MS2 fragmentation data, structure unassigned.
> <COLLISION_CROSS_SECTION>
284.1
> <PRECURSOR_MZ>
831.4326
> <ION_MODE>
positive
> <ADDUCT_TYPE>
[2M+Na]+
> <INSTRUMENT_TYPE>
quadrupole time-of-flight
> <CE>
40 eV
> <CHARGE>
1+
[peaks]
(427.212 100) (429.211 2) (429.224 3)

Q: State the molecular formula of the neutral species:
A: C24H28N4O2
Q: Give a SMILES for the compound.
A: CC(C)c1ccc(Cn2nccc2NC(=O)C(=O)NC(C)(C)c2ccccc2)cc1
